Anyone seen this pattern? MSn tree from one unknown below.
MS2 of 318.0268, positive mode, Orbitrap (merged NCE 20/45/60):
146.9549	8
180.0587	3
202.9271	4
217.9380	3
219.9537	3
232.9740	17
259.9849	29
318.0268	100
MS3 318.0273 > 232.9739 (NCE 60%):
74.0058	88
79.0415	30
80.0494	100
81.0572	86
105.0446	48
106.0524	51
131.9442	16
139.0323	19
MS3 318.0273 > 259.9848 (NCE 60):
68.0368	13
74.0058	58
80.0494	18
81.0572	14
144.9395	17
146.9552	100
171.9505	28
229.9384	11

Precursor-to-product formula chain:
C11H17BrN3OS+ -(C3H6O)-> C8H11BrN3S+
1. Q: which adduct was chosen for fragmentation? [M+H]+
2. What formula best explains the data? C11H16BrN3OS
3. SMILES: CSc1ncc(Br)c(N2CC(C)OC(C)C2)n1
